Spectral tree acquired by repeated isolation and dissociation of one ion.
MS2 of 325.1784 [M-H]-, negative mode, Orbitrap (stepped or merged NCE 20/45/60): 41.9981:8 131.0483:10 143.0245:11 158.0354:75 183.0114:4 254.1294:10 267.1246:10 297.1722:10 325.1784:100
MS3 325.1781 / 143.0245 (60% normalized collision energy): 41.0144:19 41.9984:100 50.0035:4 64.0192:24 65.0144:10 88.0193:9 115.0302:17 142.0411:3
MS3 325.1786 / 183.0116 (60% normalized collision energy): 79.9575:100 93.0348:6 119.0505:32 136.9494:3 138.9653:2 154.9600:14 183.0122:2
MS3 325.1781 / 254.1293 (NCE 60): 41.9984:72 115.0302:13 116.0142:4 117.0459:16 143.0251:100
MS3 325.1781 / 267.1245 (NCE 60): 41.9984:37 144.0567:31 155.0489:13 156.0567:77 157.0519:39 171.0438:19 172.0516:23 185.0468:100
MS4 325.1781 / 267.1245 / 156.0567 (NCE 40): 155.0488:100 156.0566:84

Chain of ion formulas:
C17H21N6O-, minus C2H6N2 gives C15H15N4O-, minus C6H9NO gives C9H6N3-
1. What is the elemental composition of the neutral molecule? C17H22N6O
2. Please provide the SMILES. CCn1nnnc1-c1cccc(NC(=O)N2CCC(C3CC3)C2)c1
